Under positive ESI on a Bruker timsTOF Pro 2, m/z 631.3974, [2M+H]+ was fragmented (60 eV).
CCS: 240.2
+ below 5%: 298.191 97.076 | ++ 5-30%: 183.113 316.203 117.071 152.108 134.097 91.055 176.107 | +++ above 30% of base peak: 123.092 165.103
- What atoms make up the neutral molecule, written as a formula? C18H25N3O2
- Proposed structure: Cc1n[nH]c(C)c1C(C)CC(=O)NCC(O)Cc1ccccc1
